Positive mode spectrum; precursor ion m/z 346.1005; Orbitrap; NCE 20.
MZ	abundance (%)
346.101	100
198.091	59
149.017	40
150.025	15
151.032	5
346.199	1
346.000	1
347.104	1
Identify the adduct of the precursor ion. [M+H]+. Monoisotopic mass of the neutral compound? 345.0936. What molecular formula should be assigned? C20H15N3OS. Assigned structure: c1cccc(Oc2cccc(C=NNc3nc4ccccc4s3)c2)c1.
